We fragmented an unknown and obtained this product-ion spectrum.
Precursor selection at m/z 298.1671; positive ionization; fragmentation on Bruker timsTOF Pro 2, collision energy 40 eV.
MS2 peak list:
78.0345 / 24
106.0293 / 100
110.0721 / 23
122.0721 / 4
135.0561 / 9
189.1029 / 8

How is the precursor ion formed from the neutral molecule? [M+H]+. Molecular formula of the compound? C16H19N5O. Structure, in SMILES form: Cc1ccc(NC2CCN(C(=O)c3ccncc3)CC2)nn1.
